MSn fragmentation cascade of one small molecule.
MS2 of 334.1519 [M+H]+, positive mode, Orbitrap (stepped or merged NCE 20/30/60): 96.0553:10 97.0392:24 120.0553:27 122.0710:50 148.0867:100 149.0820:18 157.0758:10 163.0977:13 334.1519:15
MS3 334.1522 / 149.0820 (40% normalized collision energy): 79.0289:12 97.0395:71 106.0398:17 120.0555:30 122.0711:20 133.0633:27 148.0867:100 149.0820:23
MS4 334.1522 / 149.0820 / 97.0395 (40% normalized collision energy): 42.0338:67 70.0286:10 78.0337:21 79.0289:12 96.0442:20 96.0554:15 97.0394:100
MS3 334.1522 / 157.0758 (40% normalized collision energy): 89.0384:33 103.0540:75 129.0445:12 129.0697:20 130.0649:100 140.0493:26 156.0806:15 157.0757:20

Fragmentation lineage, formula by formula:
C16H16N9+, minus C9H7N5 gives C7H9N4+
Formula:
C16H15N9
Candidate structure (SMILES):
c1cnc(N2CCN(c3nn4nnnc4c4ccccc34)CC2)nc1
Any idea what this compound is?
2-(4-{[1,2,3,4]TETRAZOLO[5,1-A]PHTHALAZIN-6-YL}PIPERAZIN-1-YL)PYRIMIDINE
